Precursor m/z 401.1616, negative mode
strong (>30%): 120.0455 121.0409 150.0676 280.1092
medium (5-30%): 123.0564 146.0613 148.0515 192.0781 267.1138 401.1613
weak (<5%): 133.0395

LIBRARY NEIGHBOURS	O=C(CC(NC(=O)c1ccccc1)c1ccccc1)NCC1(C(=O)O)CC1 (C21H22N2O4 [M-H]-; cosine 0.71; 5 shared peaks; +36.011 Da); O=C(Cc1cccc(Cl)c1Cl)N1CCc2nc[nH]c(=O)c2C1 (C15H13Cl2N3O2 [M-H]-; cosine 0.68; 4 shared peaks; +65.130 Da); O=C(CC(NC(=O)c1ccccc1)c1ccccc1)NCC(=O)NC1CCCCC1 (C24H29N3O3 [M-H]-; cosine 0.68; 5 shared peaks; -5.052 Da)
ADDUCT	[M-H]-
FORMULA	C23H22N4O3
FRAGMENTS	280.1092 C16H14N3O2-; 267.1138 C16H15N2O2-; 192.0781 C9H10N3O2-; 150.0676 C7H8N3O-; 148.0515 C7H6N3O-; 146.0613 C9H8NO-; 121.0409 C6H5N2O-; 120.0455 C7H6NO-
RDBE	15
SMILES	O=C(NC(CC(=O)N1CCc2nc[nH]c(=O)c2C1)c1ccccc1)c1ccccc1
NAME	N-(3-oxo-3-{4-oxo-3H,4H,5H,6H,7H,8H-pyrido[4,3-d]pyrimidin-6-yl}-1-phenylpropyl)benzamide
INSTRUMENT	Bruker timsTOF Pro 2
COLLISION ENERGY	40 eV
CCS	196.9
